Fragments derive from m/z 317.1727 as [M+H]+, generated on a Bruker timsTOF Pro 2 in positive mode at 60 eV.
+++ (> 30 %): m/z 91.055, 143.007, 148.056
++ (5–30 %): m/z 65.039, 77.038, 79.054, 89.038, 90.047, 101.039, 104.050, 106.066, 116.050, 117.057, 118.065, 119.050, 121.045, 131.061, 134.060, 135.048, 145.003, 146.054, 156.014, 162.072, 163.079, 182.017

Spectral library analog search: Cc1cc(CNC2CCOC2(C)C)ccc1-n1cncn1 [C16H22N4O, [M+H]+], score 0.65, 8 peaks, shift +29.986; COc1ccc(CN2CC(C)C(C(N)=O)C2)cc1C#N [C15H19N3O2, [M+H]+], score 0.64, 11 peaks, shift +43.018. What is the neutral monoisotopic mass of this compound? 316.1648. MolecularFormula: C15H20N6O2. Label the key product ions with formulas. 131.061 C8H7N2+, 116.050 C8H6N+, 106.066 C7H8N+, 101.039 C8H5+, 91.055 C7H7+, 90.047 C7H6+, 89.038 C7H5+, 77.038 C6H5+. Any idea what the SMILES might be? CCC(C)NC(=O)c1cccc(CNC(=O)Cn2cnnn2)c1.
